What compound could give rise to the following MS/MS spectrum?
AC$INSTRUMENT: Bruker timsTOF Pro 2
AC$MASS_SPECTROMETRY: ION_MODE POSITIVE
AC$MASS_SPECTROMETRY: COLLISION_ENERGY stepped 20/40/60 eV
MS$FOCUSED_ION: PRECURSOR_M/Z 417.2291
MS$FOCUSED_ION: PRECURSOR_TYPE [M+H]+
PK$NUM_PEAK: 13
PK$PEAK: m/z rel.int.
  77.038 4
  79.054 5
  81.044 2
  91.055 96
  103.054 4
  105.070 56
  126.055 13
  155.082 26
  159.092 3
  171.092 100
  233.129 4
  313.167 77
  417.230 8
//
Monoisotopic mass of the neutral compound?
416.2212
Which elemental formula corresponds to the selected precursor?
C25H29N4O2+
Base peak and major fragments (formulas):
313.167 C17H21N4O2+; 171.092 C11H11N2+; 91.055 C7H7+
Note: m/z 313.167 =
C17H21N4O2+
Going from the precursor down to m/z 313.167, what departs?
C8H8
Notable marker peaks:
91.055 = benzyl/tropylium, 77.038 = phenyl
Write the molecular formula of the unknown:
C25H28N4O2
Sum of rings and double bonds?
14
Substructures:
amide, lactam, benzene ring, pyrazole
SMILES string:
CC(c1ccccc1)N1CC(C(=O)N(C)Cc2cnn(Cc3ccccc3)c2)CC1=O
